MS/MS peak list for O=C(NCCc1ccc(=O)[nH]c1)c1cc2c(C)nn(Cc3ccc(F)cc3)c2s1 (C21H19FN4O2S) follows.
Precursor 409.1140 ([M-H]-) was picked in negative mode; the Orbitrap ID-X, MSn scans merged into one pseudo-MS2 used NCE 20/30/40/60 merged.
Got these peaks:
MAJOR [over 30%]:
41.998 [CNO-] 136.010 [C6H4N2S-] 163.051 [C8H7N2O2-] 245.055 [C13H10FN2S-]
MODERATE [5 to 30%]:
57.976 63.011 94.984 135.002 [C6H3N2S-] 243.040 [C13H8FN2S-] 409.114 [C21H18FN4O2S-]
MINOR [up to 5%]:
50.003 [C3N-]
